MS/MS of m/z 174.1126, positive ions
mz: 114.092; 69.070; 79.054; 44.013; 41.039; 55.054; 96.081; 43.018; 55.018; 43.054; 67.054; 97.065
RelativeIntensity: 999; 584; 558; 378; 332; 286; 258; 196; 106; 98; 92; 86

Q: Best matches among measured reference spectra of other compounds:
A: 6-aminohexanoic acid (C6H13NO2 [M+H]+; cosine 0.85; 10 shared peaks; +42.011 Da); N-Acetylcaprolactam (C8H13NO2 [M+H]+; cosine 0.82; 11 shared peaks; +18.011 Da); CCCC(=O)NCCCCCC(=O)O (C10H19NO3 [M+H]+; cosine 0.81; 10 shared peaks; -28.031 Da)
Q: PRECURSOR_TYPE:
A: [M+H]+
Q: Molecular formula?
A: C8H15NO3
Q: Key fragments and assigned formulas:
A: 114.092 C6H12NO+; 79.054 C6H7+; 69.070 C5H9+
Q: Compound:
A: 6-Acetamidohexanoic acid
Q: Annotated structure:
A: CC(=O)NCCCCCC(=O)O
Q: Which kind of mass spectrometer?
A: Orbitrap ID-X
Q: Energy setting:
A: NCE 60
